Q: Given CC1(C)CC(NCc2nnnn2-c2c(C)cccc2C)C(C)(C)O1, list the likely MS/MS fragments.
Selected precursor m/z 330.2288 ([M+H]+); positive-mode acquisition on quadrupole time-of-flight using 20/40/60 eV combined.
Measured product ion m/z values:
• (82.065 : 0.11) <C5H8N+>
• (98.097 : 0.15) <C6H12N+>
• (100.076 : 0.14) <C5H10NO+>
• (103.055 : 0.11) <C8H7+>
• (105.070 : 0.07) <C8H9+>
• (109.101 : 0.15) <C8H13+>
• (110.072 : 0.11)
• (120.081 : 0.08) <C8H10N+>
• (130.066 : 0.18)
• (138.128 : 0.18) <C9H16N+>
• (147.093 : 0.12)
• (156.139 : 0.22) <C9H18NO+>
• (159.094 : 0.16)
• (204.125 : 0.18) <C10H14N5+>
• (216.150 : 1.00)
• (217.148 : 0.22)
• (272.213 : 0.16)
• (302.224 : 0.89)
• (330.229 : 0.16) <C18H28N5O+>
Collision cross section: 178.3
